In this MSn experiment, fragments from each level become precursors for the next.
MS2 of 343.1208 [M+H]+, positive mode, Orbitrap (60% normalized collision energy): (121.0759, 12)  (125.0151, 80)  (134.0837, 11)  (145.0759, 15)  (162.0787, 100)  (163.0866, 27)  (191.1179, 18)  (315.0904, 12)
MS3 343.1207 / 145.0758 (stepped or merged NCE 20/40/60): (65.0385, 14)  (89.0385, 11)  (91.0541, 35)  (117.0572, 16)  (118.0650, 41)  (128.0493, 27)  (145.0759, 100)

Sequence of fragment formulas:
C19H20ClN2O2+, minus C10H11ClO2 gives C9H9N2+
{"formula": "C19H19ClN2O2", "smiles": "CCN1C(=O)CCc2cc(NC(=O)Cc3ccccc3Cl)ccc21"}
